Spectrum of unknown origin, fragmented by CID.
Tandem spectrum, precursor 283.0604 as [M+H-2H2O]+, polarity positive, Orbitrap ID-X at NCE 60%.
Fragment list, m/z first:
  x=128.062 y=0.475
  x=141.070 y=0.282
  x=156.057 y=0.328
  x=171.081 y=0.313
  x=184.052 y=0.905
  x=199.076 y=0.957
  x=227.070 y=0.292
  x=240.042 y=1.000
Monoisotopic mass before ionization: 318.0740. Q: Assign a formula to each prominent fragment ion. 240.042 C14H8O4+, 227.070 C14H11O3+, 199.076 C13H11O2+. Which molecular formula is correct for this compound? C16H14O7. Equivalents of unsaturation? 10. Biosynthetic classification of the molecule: Polyketides > Aromatic polyketides > Benzophenones. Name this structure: methyl 2-(2,6-dihydroxy-4-methylbenzoyl)-3,5-dihydroxybenzoate. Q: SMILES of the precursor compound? Cc1cc(O)c(C(=O)c2c(O)cc(O)cc2C(=O)OC)c(O)c1.
